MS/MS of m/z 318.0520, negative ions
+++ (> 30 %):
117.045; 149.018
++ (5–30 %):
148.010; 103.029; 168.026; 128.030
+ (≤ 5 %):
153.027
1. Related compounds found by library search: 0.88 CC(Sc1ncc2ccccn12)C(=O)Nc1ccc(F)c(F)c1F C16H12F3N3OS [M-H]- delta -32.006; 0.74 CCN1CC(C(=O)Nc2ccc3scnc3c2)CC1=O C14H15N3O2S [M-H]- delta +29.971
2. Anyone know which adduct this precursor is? [M-H]-
3. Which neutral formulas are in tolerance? C15H11F2N3OS (+0.6 ppm), C10H9N9O2S (-2.2 ppm), C12H12F3N3O2S (-3.0 ppm), C10H6FN9O3 (+4.7 ppm), C8H8F3N9S (+5.4 ppm); 75 CHNOPSFCl formulas within 10 ppm
4. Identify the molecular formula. C15H11F2N3OS
5. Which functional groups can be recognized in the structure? amide; thioether; benzene ring; pyridine; imidazole; aryl fluoride
6. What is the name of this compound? N-(3,4-difluorophenyl)-2-{imidazo[1,5-a]pyridin-3-ylsulfanyl}acetamide
7. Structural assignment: O=C(CSc1ncc2ccccn12)Nc1ccc(F)c(F)c1
8. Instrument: Bruker timsTOF Pro 2
9. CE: 60 eV
10. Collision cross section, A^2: 176.4
